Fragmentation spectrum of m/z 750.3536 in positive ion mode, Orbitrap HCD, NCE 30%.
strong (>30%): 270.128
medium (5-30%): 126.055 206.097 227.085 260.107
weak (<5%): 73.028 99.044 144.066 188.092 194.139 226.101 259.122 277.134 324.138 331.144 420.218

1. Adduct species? [M+H]+
2. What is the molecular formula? C39H51N5O8S
3. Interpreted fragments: 260.107 C18H14NO+, 227.085 C10H15N2O2S+, 206.097 C15H12N+, 126.055 C6H8NO2+, 99.044 C5H7O2+
4. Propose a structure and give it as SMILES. O=C(CCCCC1SCC2NC(=O)NC21)NCCOCCOCCOCCOCCC(=O)NCCC(=O)N1Cc2ccccc2C#Cc2ccccc21
5. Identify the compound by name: DBCO-PEG4-Biotin
